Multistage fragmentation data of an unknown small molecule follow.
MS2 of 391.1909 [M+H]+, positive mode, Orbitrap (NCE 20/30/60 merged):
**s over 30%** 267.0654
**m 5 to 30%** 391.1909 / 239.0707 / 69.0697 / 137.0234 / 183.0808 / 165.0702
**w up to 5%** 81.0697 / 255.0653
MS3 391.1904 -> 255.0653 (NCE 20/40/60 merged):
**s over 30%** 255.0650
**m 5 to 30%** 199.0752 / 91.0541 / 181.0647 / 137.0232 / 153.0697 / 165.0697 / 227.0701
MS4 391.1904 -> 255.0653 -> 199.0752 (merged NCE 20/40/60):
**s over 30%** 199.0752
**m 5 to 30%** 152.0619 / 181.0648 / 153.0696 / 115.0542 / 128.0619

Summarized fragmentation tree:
C25H27O4+ -(C10H16)-> C15H11O4+ -(C2O2)-> C13H11O2+
{"formula": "C25H26O4", "smiles": "c1c(-c2coc3cc(O)ccc3c2=O)ccc(O)c1CC=C(C)CCC=C(C)C", "name": "Corylifol A", "main_genus": "Cullen"}
